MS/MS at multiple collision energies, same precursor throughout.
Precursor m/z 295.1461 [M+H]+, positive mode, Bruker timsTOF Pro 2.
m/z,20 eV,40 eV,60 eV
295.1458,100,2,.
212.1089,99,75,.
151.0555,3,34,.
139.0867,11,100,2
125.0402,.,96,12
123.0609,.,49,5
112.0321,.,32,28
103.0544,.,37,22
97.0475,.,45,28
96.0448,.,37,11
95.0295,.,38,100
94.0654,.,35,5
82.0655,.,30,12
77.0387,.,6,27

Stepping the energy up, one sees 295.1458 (C15H20FN2O3+) lose its lead to 95.0295 (C6H4F+).
FORMULA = C15H19FN2O3
SMILES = Cc1cc(CN(C)CC(O)COc2ccc(F)cc2)no1
